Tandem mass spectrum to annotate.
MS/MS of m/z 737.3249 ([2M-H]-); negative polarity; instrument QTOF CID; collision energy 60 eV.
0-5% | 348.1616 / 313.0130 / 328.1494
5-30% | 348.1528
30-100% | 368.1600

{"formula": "C18H22F3N3O2", "smiles": "CC1(C)C(=O)Nc2cc(C(=O)NCC3CCN(CC(F)(F)F)C3)ccc21"}
